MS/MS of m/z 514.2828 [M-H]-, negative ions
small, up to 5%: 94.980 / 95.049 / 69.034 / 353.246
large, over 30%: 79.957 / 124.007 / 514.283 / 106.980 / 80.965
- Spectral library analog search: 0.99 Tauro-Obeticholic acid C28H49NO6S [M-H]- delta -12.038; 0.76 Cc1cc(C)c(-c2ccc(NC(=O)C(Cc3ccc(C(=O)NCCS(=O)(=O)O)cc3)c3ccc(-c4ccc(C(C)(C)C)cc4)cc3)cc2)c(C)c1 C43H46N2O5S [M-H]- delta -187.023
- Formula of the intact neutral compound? C26H45NO7S
- Determine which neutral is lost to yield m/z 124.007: C24H38O4
- Is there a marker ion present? 124.007 = taurine, 79.957 = SO3 radical anion
- Classification: Lipids and lipid-like molecules > Steroids and steroid derivatives
- Structure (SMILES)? CC(CCC(=O)NCCS(=O)(=O)O)C1CCC2C3C(O)CC4CC(O)CCC4(C)C3CC(O)C12C
- Reported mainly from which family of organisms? Hominidae
- Instrument: Orbitrap ID-X
- Energy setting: merged NCE 20/60/75
